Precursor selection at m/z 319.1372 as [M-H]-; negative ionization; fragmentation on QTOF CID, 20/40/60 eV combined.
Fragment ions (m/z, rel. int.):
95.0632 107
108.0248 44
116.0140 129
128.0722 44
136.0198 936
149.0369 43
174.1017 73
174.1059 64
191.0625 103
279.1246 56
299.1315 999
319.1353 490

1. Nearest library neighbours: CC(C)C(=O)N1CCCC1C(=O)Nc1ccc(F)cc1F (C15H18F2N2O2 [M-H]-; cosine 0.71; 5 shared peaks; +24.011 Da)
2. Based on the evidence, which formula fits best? C16H18F2N4O
3. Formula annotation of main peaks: 299.1315 C16H16FN4O-; 279.1246 C16H15N4O-; 191.0625 C10H8FN2O-; 174.1017 C10H12N3-; 116.0140 C7H2NO-; 108.0248 C6H3FN-
4. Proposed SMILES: Cn1nccc1C1CCCN1CC(=O)Nc1ccc(F)cc1F
5. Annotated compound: N-(2,4-difluorophenyl)-2-[2-(1-methyl-1H-pyrazol-5-yl)pyrrolidin-1-yl]acetamide
